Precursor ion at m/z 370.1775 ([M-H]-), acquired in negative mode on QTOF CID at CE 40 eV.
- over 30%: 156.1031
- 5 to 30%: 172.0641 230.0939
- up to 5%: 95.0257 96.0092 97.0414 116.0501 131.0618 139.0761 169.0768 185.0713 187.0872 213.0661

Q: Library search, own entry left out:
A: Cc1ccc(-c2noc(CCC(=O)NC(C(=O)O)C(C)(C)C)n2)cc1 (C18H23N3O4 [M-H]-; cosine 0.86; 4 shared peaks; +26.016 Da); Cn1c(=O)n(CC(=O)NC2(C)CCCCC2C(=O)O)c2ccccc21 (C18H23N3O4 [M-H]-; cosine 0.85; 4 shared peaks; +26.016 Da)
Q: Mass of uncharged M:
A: 371.1845
Q: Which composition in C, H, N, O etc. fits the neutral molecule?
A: C20H25N3O4
Q: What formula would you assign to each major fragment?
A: 230.0939 C12H12N3O2-; 172.0641 C10H8N2O-; 156.1031 C8H14NO2-; 139.0761 C8H11O2-
Q: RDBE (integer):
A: 10
Q: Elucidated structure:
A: c1cc(-c2noc(CCC(=O)NC3CCCCCC3C(=O)O)n2)ccc1C
